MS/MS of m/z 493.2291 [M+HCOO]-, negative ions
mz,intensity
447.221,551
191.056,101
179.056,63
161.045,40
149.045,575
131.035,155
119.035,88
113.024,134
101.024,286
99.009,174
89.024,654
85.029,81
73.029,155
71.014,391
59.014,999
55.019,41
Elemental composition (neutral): C21H36O10
Top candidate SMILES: CC(C)=CCCC(C)=CCOC1OC(COC2OCC(O)(CO)C2O)C(O)C(O)C1O
Which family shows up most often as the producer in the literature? Hypoxidaceae
Which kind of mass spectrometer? Orbitrap ID-X, MSn scans merged into one pseudo-MS2
Which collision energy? NCE 15/20/40/60 merged
